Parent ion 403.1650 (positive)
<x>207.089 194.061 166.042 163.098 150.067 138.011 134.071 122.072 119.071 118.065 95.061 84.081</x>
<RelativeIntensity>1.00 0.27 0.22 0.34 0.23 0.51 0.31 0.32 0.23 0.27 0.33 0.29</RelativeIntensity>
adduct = [M+H]+
candidate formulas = C19H23ClN6O2 (+1.5 ppm), C18H23N6O3P (+2.0 ppm), C16H33Cl2N2O3P (-7.1 ppm), C20H26N4OS2 (+7.3 ppm); 133 CHNOPSFCl formulas within 10 ppm
formula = C19H23ClN6O2
fragments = 163.098 C8H11N4+; 138.011 C7H5ClN+; 95.061 C5H7N2+
smiles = Cn1c(=O)c2c(ncn2CCN2CCN(c3ccccc3Cl)CC2)n(C)c1=O
instrument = Bruker timsTOF Pro 2
collision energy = 60 eV
ccs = 195.9
